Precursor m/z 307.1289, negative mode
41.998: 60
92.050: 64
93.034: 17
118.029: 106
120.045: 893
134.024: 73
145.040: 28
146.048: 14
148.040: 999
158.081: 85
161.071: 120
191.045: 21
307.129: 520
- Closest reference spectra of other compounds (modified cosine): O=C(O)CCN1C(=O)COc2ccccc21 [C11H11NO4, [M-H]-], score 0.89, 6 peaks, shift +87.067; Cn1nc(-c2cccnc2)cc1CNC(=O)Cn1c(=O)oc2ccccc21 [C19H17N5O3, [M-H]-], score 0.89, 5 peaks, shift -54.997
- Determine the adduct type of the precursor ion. [M-H]-
- Anyone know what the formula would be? C15H20N2O5
- Product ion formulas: 161.071 C9H9N2O-, 158.081 C7H12NO3-, 148.040 C8H6NO2-, 120.045 C7H6NO-, 118.029 C7H4NO-
- How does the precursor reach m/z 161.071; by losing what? C6H10O4
- Characteristic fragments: 41.998 = cyanate
- RDB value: 7
- Which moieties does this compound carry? amide; alcohol; methoxy; benzene ring
- Write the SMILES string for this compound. COCCC(C)(O)CNC(=O)Cn1c(=O)oc2ccccc21
- Which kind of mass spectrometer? Orbitrap ID-X
- Energy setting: stepped or merged NCE 20/30/60
